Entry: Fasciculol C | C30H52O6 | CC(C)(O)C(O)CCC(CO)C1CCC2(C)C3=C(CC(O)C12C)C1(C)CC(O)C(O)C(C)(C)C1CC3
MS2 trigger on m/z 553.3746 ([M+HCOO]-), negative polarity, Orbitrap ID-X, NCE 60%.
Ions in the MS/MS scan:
strong (>30%): 44.9979
medium (5-30%): 87.0449 [C4H7O2-] 287.2003 [C19H27O2-] 111.0813 [C7H11O-] 381.2778 [C26H37O2-] 101.0605 [C5H9O2-] 97.0656 [C6H9O-] 58.0057 [C2H2O2-] 285.1845 [C19H25O2-]
weak (<5%): 57.0343 [C3H5O-] 289.2161 [C19H29O2-] 71.0136 [C3H3O2-] 85.0292 [C4H5O2-] 73.0291 [C3H5O2-] 153.0917 [C9H13O2-] 109.0656 [C7H9O-]
